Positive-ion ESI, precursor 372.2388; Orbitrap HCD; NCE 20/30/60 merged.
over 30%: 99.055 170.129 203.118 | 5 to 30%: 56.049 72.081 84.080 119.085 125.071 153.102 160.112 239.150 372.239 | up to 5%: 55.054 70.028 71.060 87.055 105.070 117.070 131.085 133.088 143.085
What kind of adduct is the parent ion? [M+H]+. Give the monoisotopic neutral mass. 371.2321. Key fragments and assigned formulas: 203.118 C12H15N2O+, 170.129 C8H16N3O+, 99.055 C4H7N2O+. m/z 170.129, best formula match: C8H16N3O+. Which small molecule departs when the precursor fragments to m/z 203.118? C8H15N3O. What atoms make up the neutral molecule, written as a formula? C20H29N5O2. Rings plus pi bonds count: 9. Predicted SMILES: O=C(NCCN1CCc2ccccc2C1)N1CCC(N2CCNC2=O)CC1.
